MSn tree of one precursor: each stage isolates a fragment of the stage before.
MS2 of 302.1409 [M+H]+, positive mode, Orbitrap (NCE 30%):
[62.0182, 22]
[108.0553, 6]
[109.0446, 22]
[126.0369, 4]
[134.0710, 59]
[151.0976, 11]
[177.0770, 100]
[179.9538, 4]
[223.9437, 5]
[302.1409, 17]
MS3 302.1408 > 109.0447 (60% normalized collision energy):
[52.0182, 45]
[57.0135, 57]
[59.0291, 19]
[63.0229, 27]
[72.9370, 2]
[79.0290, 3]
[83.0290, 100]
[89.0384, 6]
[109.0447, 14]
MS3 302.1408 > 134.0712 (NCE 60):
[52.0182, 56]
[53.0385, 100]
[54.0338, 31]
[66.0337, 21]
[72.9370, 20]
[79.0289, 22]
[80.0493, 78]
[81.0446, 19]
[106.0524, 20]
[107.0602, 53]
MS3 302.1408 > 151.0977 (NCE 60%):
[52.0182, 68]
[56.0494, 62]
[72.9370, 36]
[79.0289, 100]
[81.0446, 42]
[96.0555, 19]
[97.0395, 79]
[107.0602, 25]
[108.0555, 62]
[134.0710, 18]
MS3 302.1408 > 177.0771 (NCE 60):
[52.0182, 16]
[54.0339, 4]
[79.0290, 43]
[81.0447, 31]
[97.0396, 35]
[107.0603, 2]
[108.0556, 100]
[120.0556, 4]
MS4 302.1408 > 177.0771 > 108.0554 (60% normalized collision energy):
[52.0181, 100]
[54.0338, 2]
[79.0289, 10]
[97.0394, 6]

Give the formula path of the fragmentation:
C15H17FN5O+ -(C8H11N5O)-> C7H6F+
C15H17FN5O+ -(C8H9FN2O)-> C7H8N3+
C15H17FN5O+ -(C8H6FNO)-> C7H11N4+
C15H17FN5O+ -(C7H8FN)-> C8H9N4O+ -(C3H3NO)-> C5H6N3+
Formula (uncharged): C15H16FN5O. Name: 1-[(4-fluorophenyl)methyl]-3-[1-(pyrazin-2-yl)azetidin-3-yl]urea. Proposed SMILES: O=C(NCc1ccc(F)cc1)NC1CN(c2cnccn2)C1.
